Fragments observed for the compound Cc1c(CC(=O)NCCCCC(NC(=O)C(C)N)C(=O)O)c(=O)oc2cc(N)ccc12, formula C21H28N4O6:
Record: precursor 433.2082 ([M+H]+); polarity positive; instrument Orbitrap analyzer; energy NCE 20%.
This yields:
peak 216.0658 100 C12H10NO3+; peak 188.0708 32 C11H10NO2+; peak 362.1711 9 C18H24N3O5+; peak 433.2085 8 C21H29N4O6+
